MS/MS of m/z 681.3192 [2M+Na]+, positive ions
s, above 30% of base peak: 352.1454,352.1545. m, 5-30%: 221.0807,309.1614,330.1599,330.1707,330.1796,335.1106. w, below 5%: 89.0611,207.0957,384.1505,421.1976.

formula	C17H20FN5O
smiles	O=C(c1ccncc1F)N1CCCCC1c1nnc2n1CCCC2
name	3-fluoro-4-(2-{5H,6H,7H,8H-[1,2,4]triazolo[4,3-a]pyridin-3-yl}piperidine-1-carbonyl)pyridine
instrument	Bruker timsTOF Pro 2
collision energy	20/40/60 eV combined
ccs	252.5
